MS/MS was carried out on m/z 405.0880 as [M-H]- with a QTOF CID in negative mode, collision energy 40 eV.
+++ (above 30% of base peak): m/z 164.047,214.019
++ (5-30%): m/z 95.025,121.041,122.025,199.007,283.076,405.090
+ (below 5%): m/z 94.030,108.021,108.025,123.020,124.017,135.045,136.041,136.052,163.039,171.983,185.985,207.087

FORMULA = C17H18N4O6S
SMILES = O=C(c1ccc(=O)[nH]n1)N1CCN(S(=O)(=O)c2ccc3c(c2)OCCO3)CC1
